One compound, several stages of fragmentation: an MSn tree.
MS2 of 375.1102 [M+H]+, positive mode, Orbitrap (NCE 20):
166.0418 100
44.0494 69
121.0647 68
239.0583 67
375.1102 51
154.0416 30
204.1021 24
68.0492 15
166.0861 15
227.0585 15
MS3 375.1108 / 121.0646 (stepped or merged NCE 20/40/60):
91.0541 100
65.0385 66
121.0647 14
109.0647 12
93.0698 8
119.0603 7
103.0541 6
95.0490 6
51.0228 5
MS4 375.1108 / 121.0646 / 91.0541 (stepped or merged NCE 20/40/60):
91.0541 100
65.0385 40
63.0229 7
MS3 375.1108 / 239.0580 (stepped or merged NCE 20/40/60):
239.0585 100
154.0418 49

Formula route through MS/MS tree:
C19H20ClN2O4+, minus C11H11ClN2O3 gives C8H9O+, minus CH2O gives C7H7+
C19H20ClN2O4+, minus C8H8O2 gives C11H12ClN2O2+
Candidate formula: C19H19ClN2O4
Best-matching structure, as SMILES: Cc1ccccc1OCC(=O)NCC1CN(c2cccc(Cl)c2)C(=O)O1
